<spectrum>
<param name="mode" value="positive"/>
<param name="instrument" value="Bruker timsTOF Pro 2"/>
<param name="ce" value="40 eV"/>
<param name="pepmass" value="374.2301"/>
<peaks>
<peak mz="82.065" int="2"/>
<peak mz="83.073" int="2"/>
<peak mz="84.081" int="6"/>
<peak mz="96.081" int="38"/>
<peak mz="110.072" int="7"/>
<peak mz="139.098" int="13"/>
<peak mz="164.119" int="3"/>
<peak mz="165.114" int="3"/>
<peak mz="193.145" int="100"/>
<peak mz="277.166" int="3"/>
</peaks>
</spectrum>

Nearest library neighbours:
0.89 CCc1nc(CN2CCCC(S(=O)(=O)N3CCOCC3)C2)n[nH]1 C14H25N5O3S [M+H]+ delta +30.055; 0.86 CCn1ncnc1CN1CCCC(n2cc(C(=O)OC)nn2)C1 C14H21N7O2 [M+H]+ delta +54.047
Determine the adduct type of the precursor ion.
[M+H]+
Which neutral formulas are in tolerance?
C18H27N7O2 (+0.5 ppm), C20H33F2NOS (-6.1 ppm), C16H26F3N7 (+7.1 ppm), C14H33ClFN5O3 (-7.4 ppm); 38 CHNOPSFCl formulas within 10 ppm
Which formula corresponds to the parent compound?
C18H27N7O2
Write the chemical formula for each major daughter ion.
193.145 C10H17N4+; 139.098 C6H11N4+; 96.081 C6H10N+
Motif-indicating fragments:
84.081 = tetrahydropyridinium (piperidine type)
Present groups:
tertiary amine; piperidine; morpholine
Any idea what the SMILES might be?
CCc1nc(CN2CCCC(n3ncc(N4CCOCC4)cc3=O)C2)n[nH]1
